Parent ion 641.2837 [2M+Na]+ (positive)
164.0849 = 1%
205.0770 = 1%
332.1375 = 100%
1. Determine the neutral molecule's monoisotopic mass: 309.1477
2. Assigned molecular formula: C18H19N3O2
3. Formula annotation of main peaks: 332.1375 C18H19N3NaO2+
4. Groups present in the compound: amide, benzene ring, pyridine
5. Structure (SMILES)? Cc1noc(C)c1CN(C)C(=O)Cc1cccc2cccnc12
6. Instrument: Bruker timsTOF Pro 2
7. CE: 40 eV
8. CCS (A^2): 234.3
